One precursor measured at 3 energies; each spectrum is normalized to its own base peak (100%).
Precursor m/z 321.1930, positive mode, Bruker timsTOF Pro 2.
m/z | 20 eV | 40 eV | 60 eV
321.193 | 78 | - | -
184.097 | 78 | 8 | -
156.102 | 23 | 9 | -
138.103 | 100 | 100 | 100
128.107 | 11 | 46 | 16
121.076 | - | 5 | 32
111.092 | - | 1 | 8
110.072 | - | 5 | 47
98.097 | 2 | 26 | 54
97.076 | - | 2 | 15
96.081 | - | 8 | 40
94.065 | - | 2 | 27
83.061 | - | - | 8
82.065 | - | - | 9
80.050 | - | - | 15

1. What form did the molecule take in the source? [M+H]+
2. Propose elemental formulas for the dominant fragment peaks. 184.097 C9H14NO3+, 156.102 C8H14NO2+, 138.103 C7H12N3+, 128.107 C7H14NO+, 121.076 C7H9N2+, 110.072 C5H8N3+, 98.097 C6H12N+, 97.076 C5H9N2+
3. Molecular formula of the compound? C16H24N4O3
4. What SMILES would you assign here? COC1CCCCN(CC(=O)Nc2c3c(nn2C)CCC3)C1=O
